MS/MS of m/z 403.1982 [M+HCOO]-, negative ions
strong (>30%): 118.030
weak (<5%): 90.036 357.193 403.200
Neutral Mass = 358.2005
Candidate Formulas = C19H26N4O3 (-1.4 ppm), C13H31ClN4O5 (+4.7 ppm), C19H31FO3S (+6.2 ppm), C11H31ClN8OS (-8.4 ppm); 48 CHNOPSFCl formulas within 10 ppm
Formula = C19H26N4O3
Fragments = 118.030 C7H4NO-
Smiles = CC(C)(C)C(=O)N1CCN(C(=O)NCCOc2ccc(C#N)cc2)CC1
Instrument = Bruker timsTOF Pro 2
Collision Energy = stepped 20/40/60 eV
Ccs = 203.7
